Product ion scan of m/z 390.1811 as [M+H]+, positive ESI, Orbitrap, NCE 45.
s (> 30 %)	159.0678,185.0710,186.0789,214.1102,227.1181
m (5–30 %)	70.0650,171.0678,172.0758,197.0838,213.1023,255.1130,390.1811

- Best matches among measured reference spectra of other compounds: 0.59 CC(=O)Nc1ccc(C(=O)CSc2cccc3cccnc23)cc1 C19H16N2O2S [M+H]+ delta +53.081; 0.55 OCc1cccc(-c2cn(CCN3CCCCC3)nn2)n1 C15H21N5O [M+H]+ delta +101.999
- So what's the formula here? C23H23N3O3
- Identify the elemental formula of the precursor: C23H24N3O3+
- Do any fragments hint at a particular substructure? 70.0650 = pyrrolinium (proline/pyrrolidine immonium)
- Structure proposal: CC(=O)c1ccc(NC(=O)COc2cccc3ccc(N4CCCC4)nc23)cc1
